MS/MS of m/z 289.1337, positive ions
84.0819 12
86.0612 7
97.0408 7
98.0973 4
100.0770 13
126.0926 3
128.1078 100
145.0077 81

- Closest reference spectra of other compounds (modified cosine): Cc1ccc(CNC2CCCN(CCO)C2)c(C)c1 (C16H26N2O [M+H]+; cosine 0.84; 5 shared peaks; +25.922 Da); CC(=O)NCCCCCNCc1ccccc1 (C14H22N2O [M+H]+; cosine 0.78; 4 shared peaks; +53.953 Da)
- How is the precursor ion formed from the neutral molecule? [M+H]+
- What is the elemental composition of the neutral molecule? C11H20N4O3S
- Formula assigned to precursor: C11H21N4O3S+
- Unsaturation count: 4
- Detected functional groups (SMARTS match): tertiary amine; sulfonamide; morpholine; pyrazole
- Identify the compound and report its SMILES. CC(CN1CCOCC1)NS(=O)(=O)c1cnn(C)c1
- Instrument: Bruker timsTOF Pro 2
- Energy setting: 40 eV
- CCS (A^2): 162.5
